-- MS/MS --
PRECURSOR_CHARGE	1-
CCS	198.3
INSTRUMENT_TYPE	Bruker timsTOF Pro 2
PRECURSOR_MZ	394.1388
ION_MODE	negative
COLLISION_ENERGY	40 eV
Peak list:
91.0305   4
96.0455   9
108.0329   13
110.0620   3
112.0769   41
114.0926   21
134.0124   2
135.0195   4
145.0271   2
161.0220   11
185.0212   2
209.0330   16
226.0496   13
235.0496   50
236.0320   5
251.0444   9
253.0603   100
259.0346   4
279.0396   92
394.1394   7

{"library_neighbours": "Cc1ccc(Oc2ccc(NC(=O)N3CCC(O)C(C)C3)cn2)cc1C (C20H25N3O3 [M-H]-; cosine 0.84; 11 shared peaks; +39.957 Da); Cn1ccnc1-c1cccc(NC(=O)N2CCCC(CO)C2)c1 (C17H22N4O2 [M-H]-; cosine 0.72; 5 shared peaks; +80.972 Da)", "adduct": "[M-H]-", "candidate_formulas": "C19H20F3N3O3 (+1.0 ppm), C17H25N5O2S2 (+2.8 ppm), C19H23F2N3O2S (-4.6 ppm), C11H22FN9O4S (-9.8 ppm); 126 CHNOPSFCl formulas within 10 ppm", "formula": "C19H20F3N3O3", "smiles": "CN(CC1CC(O)C1)C(=O)Nc1ccc(Oc2ccc(C(F)(F)F)cc2)nc1"}
